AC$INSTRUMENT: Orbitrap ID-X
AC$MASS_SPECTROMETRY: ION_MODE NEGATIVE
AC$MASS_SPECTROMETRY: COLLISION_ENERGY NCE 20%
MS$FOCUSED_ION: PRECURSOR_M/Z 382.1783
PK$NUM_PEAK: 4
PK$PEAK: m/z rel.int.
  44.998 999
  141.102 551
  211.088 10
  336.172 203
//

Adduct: [M+HCOO]-
Candidate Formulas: C17H24FN3O3 (-0.2 ppm), C20H23N3O2 (+3.2 ppm), C10H21F2N9O2 (+4.4 ppm); 15 CHNOPSFCl formulas within 5 ppm
Formula: C17H24FN3O3
Fragments: 336.172 C17H23FN3O3-
Smiles: CCOc1ccc(CNC(=O)N2CCCC(C(=O)NC)C2)cc1F
